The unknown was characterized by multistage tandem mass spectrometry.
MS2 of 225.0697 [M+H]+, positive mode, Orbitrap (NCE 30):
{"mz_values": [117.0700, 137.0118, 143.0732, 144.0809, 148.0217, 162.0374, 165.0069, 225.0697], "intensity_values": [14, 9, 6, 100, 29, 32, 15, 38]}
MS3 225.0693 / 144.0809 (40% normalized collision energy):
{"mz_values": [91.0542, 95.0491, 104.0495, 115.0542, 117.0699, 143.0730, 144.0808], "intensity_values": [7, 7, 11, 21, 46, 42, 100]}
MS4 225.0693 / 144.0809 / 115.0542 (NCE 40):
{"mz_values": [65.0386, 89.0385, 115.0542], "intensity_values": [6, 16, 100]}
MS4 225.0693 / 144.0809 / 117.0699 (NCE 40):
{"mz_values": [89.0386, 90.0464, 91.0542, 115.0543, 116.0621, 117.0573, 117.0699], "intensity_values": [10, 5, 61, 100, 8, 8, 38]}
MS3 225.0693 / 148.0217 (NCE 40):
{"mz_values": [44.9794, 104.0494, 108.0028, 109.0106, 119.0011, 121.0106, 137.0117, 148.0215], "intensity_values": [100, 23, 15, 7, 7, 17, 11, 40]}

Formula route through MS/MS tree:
C10H13N2O2S+, minus H3NO2S gives C10H10N+, minus CH3N gives C9H7+
C10H13N2O2S+, minus H3NO2S gives C10H10N+, minus CHN gives C9H9+
C10H13N2O2S+, minus C2H7NO2 gives C8H6NS+
formula: C10H12N2O2S
smiles: O=S1(=O)NC2CCCN2c2ccccc21
